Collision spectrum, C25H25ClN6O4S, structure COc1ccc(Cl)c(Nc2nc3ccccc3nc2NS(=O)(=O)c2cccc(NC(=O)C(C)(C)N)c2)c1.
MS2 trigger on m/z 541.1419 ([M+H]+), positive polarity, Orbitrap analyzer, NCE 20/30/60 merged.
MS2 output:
peak_mz	relative abundance	Annotation
58.0650	100	C3H8N+
265.1087	65	C15H13N4O+
264.1009	21
456.0893	10	C21H19ClN5O3S+
249.0775	10	C14H9N4O+
541.1416	8	C25H26ClN6O4S+
300.0777	8
250.0852	5
221.0827	2
